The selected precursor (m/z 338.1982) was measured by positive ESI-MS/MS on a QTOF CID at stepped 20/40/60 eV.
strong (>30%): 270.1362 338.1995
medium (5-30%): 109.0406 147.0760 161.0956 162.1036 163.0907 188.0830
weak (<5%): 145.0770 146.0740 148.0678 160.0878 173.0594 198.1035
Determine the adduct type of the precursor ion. [M+H]+
Determine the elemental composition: C19H23N5O
Groups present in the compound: amide; benzene ring; imidazole; pyrazole
What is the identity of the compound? 1-cyclopentyl-N-(1,2-dimethyl-1H-1,3-benzodiazol-5-yl)-5-methyl-1H-pyrazole-4-carboxamide
In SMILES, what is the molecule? Cc1c(C(=O)Nc2ccc3c(c2)nc(C)n3C)cnn1C1CCCC1
